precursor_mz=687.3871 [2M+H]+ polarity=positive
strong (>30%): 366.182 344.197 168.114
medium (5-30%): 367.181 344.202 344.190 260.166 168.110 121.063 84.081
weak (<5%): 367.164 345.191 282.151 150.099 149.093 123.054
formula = C19H25N3O3
rdbe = 9
smiles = c1(C2CCCCN2C(=O)C(C)Cc2ccc(OC)cc2)noc(C)n1
instrument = Bruker timsTOF Pro 2
collision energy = 40 eV
ccs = 256.6
